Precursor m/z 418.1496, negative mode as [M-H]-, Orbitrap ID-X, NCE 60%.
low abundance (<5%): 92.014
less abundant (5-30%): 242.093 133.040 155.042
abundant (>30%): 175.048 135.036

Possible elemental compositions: C20H20F3N5O2 (-0.1 ppm), C16H34ClNO5S2 (+0.4 ppm), C17H33Cl2FNO3P (+2.3 ppm), C19H24F3NO6 (+3.1 ppm); 70 CHNOPSFCl formulas within 5 ppm. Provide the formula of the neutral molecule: C20H20F3N5O2. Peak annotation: 242.093 C13H12N3O2-. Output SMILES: CN(c1ncccc1C(F)(F)F)C1CCCN(C(=O)c2cc(-c3ccco3)[nH]n2)C1.
